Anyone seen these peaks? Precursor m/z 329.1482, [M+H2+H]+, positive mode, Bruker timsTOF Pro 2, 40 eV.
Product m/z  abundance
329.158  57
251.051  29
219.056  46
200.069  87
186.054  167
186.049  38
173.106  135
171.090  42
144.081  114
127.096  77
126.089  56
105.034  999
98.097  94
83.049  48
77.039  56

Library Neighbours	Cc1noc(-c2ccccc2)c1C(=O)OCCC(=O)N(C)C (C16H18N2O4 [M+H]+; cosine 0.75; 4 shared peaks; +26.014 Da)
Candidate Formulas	C19H19FN2S (-0.1 ppm), C16H17F3N2O2 (+3.3 ppm), C18H18N2O4 (-4.2 ppm), C16H23O5P (-9.3 ppm); 54 CHNOPSFCl formulas within 10 ppm
Formula	C16H17F3N2O2
Fragments	200.069 C10H9F3N+, 186.054 C11H8NO2+, 173.106 C11H13N2+, 171.090 C11H11N2+, 144.081 C10H10N+, 105.034 C7H5O+, 77.039 C6H5+
Diagnostic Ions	77.039 = phenyl
Smiles	N#CCCN(CCC(F)(F)F)C(=O)C1CCOc2ccccc21
